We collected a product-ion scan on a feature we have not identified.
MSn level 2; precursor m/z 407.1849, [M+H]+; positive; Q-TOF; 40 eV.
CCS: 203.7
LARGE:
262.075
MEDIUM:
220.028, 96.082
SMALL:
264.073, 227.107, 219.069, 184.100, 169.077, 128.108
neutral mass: 406.1772
formula: C20H27ClN4O3
groups: alcohol, methoxy, urea, benzene ring, piperidine, pyrazole, aryl chloride
name: N-[1-(2-chlorophenyl)-5-(propan-2-yl)-1H-pyrazol-4-yl]-4-hydroxy-4-(methoxymethyl)piperidine-1-carboxamide
smiles: COCC1(O)CCN(C(=O)Nc2cnn(-c3ccccc3Cl)c2C(C)C)CC1
